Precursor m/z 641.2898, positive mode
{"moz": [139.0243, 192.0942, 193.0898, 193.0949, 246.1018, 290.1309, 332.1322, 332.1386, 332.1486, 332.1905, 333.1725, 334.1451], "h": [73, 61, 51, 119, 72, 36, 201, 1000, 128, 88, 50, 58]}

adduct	[2M+Na]+
formula	C15H23N3O2S
groups	amide, lactam, thiazole
smiles	CCC(NC(=O)C(CC)N1CCCC1=O)c1ncc(C)s1
name	N-[1-(5-methyl-1,3-thiazol-2-yl)propyl]-2-(2-oxopyrrolidin-1-yl)butanamide
instrument	Bruker timsTOF Pro 2
collision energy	60 eV
ccs	246.8
